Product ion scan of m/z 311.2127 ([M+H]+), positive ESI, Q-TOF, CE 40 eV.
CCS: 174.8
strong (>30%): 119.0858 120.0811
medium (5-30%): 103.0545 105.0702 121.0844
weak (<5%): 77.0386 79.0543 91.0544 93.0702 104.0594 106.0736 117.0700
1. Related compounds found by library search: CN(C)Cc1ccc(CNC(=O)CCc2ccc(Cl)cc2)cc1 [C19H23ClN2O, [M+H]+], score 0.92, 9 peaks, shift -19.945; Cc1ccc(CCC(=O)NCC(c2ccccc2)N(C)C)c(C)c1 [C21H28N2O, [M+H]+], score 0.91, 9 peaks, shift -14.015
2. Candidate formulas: C20H26N2O (+2.9 ppm), C10H27FN8S (-3.0 ppm), C19H31ClO (-3.0 ppm); 15 CHNOPSFCl formulas within 10 ppm
3. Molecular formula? C20H26N2O
4. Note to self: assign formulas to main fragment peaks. 120.0811 C8H10N+, 119.0858 C9H11+, 105.0702 C8H9+
5. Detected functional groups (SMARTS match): amide; tertiary amine; benzene ring
6. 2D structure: Cc1cccc(CCC(=O)NCC(c2ccccc2)N(C)C)c1
